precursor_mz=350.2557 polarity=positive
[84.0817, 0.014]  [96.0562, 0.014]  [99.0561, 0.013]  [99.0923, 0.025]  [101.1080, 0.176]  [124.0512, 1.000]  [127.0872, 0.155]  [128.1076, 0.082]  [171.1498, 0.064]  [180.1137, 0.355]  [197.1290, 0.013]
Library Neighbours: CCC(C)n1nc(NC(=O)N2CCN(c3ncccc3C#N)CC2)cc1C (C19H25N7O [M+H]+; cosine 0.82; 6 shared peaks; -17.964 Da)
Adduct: [M+H]+
Candidate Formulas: C15H32FN5O3 (-1.4 ppm), C18H31N5O2 (+1.9 ppm), C17H36ClN3O2 (-3.4 ppm), C15H35N5O2S (-7.8 ppm); 12 CHNOPSFCl formulas within 10 ppm
Formula: C18H31N5O2
Fragments: 180.1137 C9H14N3O+, 128.1076 C7H14NO+, 127.0872 C6H11N2O+, 124.0512 C5H6N3O+, 101.1080 C5H13N2+
Smiles: C1CCN(C(=O)C(C)C)CCN1C(=O)Nc1cc(C)n(C(C)CC)n1
Instrument: Bruker timsTOF Pro 2
Collision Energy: 40 eV
Ccs: 184.7
